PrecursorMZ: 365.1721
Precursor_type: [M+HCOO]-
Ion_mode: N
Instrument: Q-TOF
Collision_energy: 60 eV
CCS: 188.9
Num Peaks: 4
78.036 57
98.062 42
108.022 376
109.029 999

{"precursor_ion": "C18H25N2O6-", "fragments": "109.029 C6H5O2-, 108.022 C6H4O2-, 98.062 C5H8NO-, 78.036 C5H4N-", "formula": "C17H24N2O4", "smiles": "c12ccccc1OCC(CCNC(=O)N1CCCC(C)(O)C1)O2"}
